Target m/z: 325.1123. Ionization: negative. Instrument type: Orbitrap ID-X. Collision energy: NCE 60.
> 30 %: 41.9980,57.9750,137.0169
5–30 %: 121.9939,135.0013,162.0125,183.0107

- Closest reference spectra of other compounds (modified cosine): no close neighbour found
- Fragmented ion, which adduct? [M-H]-
- Composition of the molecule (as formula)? C17H18N4OS
- Can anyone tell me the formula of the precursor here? C17H17N4OS-
- What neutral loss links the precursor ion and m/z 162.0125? C10H13NO
- Any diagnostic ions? 41.9980 = cyanate
- Identify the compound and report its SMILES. n1c(C)c(C(=O)NN=Cc2ccc(C(C)C)cc2)n2ccsc12
